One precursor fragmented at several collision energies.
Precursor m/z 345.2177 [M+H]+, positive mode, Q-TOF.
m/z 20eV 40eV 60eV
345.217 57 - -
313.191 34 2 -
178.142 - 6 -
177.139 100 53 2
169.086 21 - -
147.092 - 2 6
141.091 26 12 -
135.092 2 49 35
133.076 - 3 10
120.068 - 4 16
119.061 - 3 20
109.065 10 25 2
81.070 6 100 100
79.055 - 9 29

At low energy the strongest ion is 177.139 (C11H17N2+), but at high energy 81.070 (C6H9+) outgrows it.
fragments	313.191 C19H25N2O2+, 177.139 C11H17N2+, 169.086 C9H13O3+, 141.091 C8H13O2+, 135.092 C8H11N2+, 120.068 C7H8N2+, 119.061 C7H7N2+, 109.065 C7H9O+
formula	C20H28N2O3
smiles	COC(=O)C1CCC(C(=O)N2c3ccccc3N(C)CCC2C)CC1
